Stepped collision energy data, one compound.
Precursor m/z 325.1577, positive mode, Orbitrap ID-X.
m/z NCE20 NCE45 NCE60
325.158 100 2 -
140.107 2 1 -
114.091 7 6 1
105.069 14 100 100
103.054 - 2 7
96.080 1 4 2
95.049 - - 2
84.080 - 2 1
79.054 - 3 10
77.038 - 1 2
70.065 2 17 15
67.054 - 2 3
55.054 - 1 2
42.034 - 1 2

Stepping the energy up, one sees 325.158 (C16H25N2O3S+) lose its lead to 105.069 (C8H9+).
Fragmented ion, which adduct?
[M+H]+
Top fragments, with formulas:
105.069 C8H9+, 79.054 C6H7+, 70.065 C4H8N+
What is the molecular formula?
C16H24N2O3S
In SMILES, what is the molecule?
O=S(=O)(CCc1ccccc1)NC1CN(C2CCOCC2)C1
